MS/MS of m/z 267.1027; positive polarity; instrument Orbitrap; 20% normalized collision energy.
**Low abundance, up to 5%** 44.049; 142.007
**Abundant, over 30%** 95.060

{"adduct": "[M+H]+", "formula": "C10H14N6OS", "precursor_ion": "C10H15N6OS+", "smiles": "Cc1nnc(NC(=O)N(C)Cc2cnn(C)c2)s1"}
